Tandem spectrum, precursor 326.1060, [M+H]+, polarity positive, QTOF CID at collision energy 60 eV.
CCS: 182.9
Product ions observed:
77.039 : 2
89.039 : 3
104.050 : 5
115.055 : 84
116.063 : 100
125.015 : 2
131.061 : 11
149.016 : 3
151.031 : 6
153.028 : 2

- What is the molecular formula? C18H16ClN3O
- What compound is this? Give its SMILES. c1cccc2nc(CNC(=O)C3(c4ccc(Cl)cc4)CC3)[nH]c12
